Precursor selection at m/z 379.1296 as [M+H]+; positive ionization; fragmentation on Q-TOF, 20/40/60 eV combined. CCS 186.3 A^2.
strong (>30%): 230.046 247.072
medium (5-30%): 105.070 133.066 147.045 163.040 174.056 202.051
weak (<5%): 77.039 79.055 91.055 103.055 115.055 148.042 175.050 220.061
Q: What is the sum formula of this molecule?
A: C21H18N2O5
Q: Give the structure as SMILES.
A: O=C(NC1c2ccccc2CC1O)c1ncoc1-c1ccc2c(c1)OCCO2
